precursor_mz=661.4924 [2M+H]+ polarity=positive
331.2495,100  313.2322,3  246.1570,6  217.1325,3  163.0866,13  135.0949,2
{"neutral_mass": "330.2420", "formula": "C19H30N4O", "fragments": "331.2495 C19H31N4O+, 163.0866 C9H11N2O+", "smiles": "O=C(Cc1cnn2c1CCCC2)N1CCC(N2CCCCC2)CC1", "instrument": "Bruker timsTOF Pro 2", "collision_energy": "stepped 20/40/60 eV", "ccs": "260.5"}
